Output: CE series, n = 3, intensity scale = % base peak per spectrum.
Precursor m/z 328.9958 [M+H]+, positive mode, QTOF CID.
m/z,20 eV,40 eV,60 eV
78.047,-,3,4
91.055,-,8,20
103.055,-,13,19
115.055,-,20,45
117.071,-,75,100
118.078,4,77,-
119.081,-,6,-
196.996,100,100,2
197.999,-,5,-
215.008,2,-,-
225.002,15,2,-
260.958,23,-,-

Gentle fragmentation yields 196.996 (C9H10Br+) as the main ion, while stronger fragmentation makes 117.071 (C9H9+) the main ion.
Which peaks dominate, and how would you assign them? 260.958 C9H10BrO2S+, 196.996 C9H10Br+, 118.078 C9H10+, 117.071 C9H9+, 115.055 C9H7+. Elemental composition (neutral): C12H13BrN2O2S. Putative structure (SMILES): Cc1cc(C)c(S(=O)(=O)n2cccn2)c(C)c1Br.
